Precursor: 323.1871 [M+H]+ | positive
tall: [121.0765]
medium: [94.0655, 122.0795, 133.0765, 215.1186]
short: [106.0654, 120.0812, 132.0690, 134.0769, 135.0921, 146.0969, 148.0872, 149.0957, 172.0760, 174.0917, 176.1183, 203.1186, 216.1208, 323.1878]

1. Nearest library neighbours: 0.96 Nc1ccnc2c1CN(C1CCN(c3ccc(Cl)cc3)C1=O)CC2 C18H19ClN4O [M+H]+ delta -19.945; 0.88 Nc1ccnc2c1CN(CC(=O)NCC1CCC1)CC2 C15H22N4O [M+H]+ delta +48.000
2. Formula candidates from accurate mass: C19H22N4O (+1.4 ppm), C13H24F2N4O3 (-5.7 ppm), C16H32ClO2P (-9.4 ppm); 26 CHNOPSFCl formulas within 10 ppm
3. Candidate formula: C19H22N4O
4. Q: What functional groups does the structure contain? lactam; tertiary amine; benzene ring; pyridine
5. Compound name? 3-(4-amino-5,6,7,8-tetrahydro-1,6-naphthyridin-6-yl)-1-(4-methylphenyl)pyrrolidin-2-one
6. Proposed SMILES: Cc1ccc(N2CCC(N3CCc4nccc(N)c4C3)C2=O)cc1
7. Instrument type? Bruker timsTOF Pro 2
8. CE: 40 eV
9. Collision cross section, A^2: 182.2
